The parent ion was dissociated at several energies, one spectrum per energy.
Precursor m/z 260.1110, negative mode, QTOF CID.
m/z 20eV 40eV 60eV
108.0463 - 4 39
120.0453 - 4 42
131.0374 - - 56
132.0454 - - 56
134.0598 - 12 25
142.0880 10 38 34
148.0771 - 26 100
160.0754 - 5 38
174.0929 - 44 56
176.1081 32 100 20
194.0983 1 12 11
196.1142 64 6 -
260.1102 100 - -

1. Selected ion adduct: [M-H]-
2. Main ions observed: 196.1142 C11H15FNO-, 194.0983 C11H13FNO-, 176.1081 C11H14NO-, 160.0754 C10H10NO-, 142.0880 C7H12NO2-, 134.0598 C8H8NO-, 132.0454 C8H6NO-, 131.0374 C8H5NO-
3. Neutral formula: C12H17F2NO3
4. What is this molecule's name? 1-(3,3-difluorocyclobutanecarbonyl)-3-methylpiperidine-2-carboxylic acid
5. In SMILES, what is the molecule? CC1CCCN(C(=O)C2CC(F)(F)C2)C1C(=O)O
